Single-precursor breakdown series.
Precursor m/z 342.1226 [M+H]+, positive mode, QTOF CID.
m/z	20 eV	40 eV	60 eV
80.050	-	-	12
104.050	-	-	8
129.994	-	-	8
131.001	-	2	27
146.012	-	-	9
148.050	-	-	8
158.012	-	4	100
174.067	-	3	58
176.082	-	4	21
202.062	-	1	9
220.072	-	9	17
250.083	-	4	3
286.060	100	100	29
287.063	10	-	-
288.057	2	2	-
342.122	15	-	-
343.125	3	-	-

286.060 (C11H13ClN3O4+) dominates at low energy and 158.012 (C5H5ClN3O+) at high energy.
Fragments: 286.060 C11H13ClN3O4+; 220.072 C10H10N3O3+; 176.082 C9H10N3O+; 174.067 C9H8N3O+; 158.012 C5H5ClN3O+; 131.001 C4H4ClN2O+; 80.050 C5H6N+
Formula: C15H20ClN3O4
Smiles: CC(C)(C)OC(=O)C12COCC1CN(c1cn[nH]c(=O)c1Cl)C2
